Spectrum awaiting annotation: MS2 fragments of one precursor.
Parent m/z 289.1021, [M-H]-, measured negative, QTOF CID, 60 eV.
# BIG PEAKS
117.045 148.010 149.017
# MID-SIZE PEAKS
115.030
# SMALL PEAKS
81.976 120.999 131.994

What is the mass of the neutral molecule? 290.1089. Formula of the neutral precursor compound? C15H18N2O2S. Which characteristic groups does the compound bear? amide; alcohol; benzene ring. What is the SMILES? O=C(CC1(O)CCCCC1)Nc1ccc2sncc2c1.
